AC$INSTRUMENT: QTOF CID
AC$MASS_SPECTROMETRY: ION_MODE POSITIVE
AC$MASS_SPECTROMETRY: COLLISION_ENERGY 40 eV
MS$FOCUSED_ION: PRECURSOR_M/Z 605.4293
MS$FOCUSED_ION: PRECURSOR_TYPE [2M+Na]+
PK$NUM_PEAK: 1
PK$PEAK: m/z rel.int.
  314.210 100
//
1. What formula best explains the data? C18H29NO2
2. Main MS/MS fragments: 314.210 C18H29NNaO2+
